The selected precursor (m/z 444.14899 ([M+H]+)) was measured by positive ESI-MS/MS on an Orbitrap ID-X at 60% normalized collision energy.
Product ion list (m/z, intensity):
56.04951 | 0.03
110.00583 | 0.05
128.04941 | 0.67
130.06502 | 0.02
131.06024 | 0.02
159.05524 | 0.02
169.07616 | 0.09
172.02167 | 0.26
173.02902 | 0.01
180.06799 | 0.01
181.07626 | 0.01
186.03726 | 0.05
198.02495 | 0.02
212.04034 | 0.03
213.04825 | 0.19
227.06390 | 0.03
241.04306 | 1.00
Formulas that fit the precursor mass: C24H21N5O2S (+0.3 ppm), C32H17N3 (-1.2 ppm), C22H28Cl2FNO3 (-3.0 ppm), C16H25F4N5OS2 (-4.4 ppm); 108 CHNOPSFCl formulas within 5 ppm
Neutral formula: C24H21N5O2S
What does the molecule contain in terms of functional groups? amide; benzene ring; thiophene; pyrazole
Suggested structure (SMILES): Cc1nn(-c2ccccc2)c2sc(C(=O)Nc3c(C)n(C)n(-c4ccccc4)c3=O)cc12
